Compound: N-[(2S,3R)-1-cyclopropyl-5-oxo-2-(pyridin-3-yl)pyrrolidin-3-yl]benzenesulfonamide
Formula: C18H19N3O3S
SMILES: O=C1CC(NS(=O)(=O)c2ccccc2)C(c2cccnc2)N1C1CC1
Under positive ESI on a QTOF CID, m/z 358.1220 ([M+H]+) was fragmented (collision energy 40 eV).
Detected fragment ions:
ions:
  - x: 77.039
    i: 0.64
  - x: 117.058
    i: 0.28
  - x: 118.063
    i: 1.00
  - x: 132.069
    i: 0.33
  - x: 133.077
    i: 0.37
  - x: 146.073
    i: 0.91
  - x: 147.092
    i: 0.43
  - x: 160.064
    i: 0.31
  - x: 173.108
    i: 0.77
  - x: 174.105
    i: 0.32
  - x: 188.083
    i: 0.28
  - x: 201.103
    i: 0.27
